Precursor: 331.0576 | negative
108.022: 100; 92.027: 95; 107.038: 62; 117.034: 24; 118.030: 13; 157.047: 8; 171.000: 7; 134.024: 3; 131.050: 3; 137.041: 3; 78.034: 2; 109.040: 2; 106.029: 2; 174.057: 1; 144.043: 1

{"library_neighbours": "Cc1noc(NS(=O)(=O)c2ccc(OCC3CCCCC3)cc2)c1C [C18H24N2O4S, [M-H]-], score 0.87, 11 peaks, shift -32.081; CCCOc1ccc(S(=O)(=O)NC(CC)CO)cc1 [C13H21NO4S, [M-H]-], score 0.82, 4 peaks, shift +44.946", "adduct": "[M-H]-", "candidate_formulas": "C13H14F2N2O4S (+1.9 ppm), C9H14ClN8O2P (-5.1 ppm), C13H14F6OS (-6.3 ppm), C15H12F4O4 (-6.9 ppm); 96 CHNOPSFCl formulas within 10 ppm", "formula": "C13H14F2N2O4S", "fragments": "157.047 C8H7F2O-, 117.034 C8H5O-, 92.027 C6H4O-", "smiles": "Cc1noc(NS(=O)(=O)c2ccc(OCC(F)F)cc2)c1C", "instrument": "Bruker timsTOF Pro 2", "collision_energy": "60 eV", "ccs": "176.2"}
